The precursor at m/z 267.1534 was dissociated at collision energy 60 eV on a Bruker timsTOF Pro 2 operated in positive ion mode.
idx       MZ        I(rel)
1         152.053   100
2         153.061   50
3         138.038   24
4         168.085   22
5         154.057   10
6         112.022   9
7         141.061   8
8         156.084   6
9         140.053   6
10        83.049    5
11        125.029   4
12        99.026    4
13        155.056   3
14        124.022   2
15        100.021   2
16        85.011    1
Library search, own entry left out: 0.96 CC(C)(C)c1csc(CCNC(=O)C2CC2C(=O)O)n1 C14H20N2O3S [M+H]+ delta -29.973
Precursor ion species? [M+H]+
Write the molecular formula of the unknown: C14H22N2OS
Annotate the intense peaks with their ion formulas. 153.061 C8H11NS+; 152.053 C8H10NS+; 138.038 C7H8NS+
What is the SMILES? CC1CC1C(=O)NCCc1nc(C(C)(C)C)cs1
